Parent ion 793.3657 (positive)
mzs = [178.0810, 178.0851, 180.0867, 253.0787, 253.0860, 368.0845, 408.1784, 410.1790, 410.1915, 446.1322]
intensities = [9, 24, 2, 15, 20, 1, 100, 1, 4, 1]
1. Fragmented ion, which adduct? [2M+Na]+
2. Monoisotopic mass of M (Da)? 385.1889
3. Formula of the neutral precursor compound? C22H27NO5
4. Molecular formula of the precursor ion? C44H54N2NaO10+
5. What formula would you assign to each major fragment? 408.1784 C22H27NNaO5+, 253.0860 C16H13O3+, 178.0851 C10H12NO2+
6. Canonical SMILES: CC(C)c1cccc(-c2ccc(C(=O)N(CCC(=O)O)C3CCOCC3)o2)c1
7. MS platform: Bruker timsTOF Pro 2
8. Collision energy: 60 eV
9. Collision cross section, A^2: 280.5
